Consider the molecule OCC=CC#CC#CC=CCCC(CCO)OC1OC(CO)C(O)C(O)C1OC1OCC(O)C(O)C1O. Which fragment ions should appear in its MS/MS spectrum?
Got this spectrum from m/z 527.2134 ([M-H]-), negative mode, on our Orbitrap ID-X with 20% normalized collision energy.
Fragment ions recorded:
59.0133 : 12, 71.0133 : 9, 89.0238 : 37, 101.0237 : 14, 113.0238 : 7, 119.0344 : 10, 131.0342 : 28, 149.0446 : 100, 191.0550 : 78, 233.0655 : 54, 293.0874 : 4
